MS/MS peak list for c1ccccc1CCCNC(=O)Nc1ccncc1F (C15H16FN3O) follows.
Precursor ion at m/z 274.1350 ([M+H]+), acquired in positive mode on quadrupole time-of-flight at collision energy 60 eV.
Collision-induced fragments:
86.040 (5), 93.045 (5), 96.025 (18), 113.051 (100)
Collision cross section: 161.1
